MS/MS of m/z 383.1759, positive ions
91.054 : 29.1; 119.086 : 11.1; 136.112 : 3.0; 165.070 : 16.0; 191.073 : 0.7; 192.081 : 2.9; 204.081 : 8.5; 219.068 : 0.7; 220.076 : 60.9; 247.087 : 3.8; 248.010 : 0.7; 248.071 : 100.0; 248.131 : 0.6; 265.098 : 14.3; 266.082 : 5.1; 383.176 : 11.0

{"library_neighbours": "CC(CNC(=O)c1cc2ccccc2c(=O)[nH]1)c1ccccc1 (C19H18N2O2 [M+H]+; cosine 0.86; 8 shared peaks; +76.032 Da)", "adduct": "[M+H]+", "neutral_mass": "382.1681", "formula": "C25H22N2O2", "smiles": "CCC(NC(=O)c1c(O)c(-c2ccccc2)nc2ccccc12)c1ccccc1", "name": "3-hydroxy-2-phenyl-N-(1-phenylpropyl)quinoline-4-carboxamide", "instrument": "Orbitrap ID-X", "collision_energy": "merged NCE 20/30/60"}
